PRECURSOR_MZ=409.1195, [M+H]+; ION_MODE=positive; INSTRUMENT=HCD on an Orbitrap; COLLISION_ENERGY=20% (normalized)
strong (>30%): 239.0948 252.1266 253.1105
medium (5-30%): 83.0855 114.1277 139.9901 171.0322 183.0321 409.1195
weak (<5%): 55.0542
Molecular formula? C19H22Cl2N4O2
Deduced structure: n1ccc(C(=O)NC(CC(C)C)CN(C)C(=O)c2ccncc2Cl)c(Cl)c1
